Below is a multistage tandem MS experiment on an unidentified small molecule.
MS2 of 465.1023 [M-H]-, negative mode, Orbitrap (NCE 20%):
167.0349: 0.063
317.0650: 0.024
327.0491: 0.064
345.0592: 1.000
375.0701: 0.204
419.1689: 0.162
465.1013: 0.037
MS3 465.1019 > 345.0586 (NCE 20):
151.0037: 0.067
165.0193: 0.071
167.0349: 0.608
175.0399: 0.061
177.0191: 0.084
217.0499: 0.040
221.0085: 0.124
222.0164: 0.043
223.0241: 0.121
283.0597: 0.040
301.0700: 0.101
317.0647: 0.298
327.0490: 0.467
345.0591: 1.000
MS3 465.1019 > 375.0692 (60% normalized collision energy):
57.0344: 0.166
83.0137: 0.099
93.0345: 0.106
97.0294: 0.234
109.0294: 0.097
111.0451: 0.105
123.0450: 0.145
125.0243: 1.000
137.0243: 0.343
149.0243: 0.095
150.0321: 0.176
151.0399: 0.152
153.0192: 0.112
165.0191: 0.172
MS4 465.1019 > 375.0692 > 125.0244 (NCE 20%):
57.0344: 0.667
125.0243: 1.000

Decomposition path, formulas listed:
C21H21O12- -(C3H6O3)-> C18H15O9- -(C12H10O6)-> C6H5O3-
1. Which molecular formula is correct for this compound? C21H22O12
2. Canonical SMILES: Oc1c2c(cc(O)c1C1OC(CO)C(O)C(O)C1O)OC(c1ccc(O)c(O)c1)C(O)C2=O
3. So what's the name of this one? Ulmoside A
